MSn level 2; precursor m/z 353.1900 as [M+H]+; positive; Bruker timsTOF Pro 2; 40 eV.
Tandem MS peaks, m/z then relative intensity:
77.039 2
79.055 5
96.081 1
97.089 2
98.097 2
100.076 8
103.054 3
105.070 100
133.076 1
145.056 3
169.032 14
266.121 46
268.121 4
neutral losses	C4H9NO (morpholine) to 266.121
formula	C18H28N2O3S
smiles	Cc1ccc(C)c(S(=O)(=O)N2CCC(CN3CCOCC3)CC2)c1
name	4-{[1-(2,5-dimethylbenzenesulfonyl)piperidin-4-yl]methyl}morpholine
